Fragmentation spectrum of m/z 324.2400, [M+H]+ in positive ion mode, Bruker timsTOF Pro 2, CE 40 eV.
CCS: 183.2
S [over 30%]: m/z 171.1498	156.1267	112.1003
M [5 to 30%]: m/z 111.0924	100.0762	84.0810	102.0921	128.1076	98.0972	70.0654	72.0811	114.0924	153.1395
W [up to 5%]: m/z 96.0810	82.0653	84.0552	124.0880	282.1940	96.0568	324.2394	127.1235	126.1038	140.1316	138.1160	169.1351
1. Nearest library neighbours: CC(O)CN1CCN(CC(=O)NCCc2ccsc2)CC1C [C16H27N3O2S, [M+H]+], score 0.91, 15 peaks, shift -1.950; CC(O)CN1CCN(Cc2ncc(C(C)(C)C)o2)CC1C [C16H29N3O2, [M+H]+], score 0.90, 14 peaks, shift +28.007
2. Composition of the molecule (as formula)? C16H29N5O2
3. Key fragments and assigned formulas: 171.1498 C9H19N2O+, 112.1003 C6H12N2+, 111.0924 C6H11N2+, 100.0762 C5H10NO+, 84.0810 C5H10N+
4. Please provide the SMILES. CC(O)CN1CCN(CC(=O)Nc2ccnn2C(C)C)CC1C
